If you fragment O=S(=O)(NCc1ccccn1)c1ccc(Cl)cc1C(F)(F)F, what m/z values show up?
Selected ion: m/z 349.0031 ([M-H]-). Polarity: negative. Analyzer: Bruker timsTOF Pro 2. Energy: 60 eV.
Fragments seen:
245.029 17
209.048 6
178.988 100 C7H3ClF3-
139.030 5
111.000 7
68.996 14 CF3-
